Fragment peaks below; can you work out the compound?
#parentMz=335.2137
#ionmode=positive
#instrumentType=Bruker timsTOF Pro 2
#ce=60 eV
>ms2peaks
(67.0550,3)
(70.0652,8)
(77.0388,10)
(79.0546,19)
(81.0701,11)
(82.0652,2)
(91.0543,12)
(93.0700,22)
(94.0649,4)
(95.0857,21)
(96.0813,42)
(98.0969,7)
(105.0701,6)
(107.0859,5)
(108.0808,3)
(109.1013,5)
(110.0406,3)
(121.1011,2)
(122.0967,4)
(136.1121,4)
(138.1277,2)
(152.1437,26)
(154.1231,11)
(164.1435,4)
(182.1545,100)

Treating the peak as [M+H]+ leaves a neutral of 335.2137 - 1.0073 = 334.2064 Da.
Formula: C19H27FN2O2, +2.3 ppm, RDBE 7 (one of 22 candidates at 10 ppm).
Top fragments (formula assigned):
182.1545 C11H20NO+, loss of C8H8FNO
152.1437 C10H18N+, loss of C9H10FNO2
96.0813 C6H10N+, loss of C13H18FNO2
95.0857 C7H11+, loss of C12H17FN2O2
93.0700 C7H9+, loss of C12H19FN2O2
91.0543 C7H7+, loss of C12H21FN2O2
79.0546 C6H7+, loss of C13H21FN2O2
Fragment-to-structure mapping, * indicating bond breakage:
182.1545 *CN1CCC(C2CCOCC2)CC1
96.0813 *CN1CCC(*)CC1
79.0546 *c1ccccc1*
Answer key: N-(2-fluorophenyl)-3-[4-(oxan-4-yl)piperidin-1-yl]propanamide (C19H27FN2O2); SMILES O=C(CCN1CCC(C2CCOCC2)CC1)Nc1ccccc1F
